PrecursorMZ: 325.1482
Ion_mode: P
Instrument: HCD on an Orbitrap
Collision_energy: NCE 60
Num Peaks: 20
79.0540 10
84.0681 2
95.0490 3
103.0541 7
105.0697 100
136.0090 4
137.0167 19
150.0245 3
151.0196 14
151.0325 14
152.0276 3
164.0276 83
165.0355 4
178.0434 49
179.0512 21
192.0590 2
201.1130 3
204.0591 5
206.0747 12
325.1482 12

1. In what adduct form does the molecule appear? [M+H]+
2. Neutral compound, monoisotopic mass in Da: 324.1409
3. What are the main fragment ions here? 178.0434 C8H8N3S+; 164.0276 C7H6N3S+; 105.0697 C8H9+
4. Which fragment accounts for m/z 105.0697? C8H9+
5. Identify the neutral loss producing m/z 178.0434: C10H13N
6. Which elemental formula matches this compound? C18H20N4S
7. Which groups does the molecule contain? tertiary amine; aniline nitrogen; benzene ring; pyridine; piperazine; thiazole
8. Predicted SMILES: c1ccc(CCN2CCN(c3nc4cnccc4s3)CC2)cc1
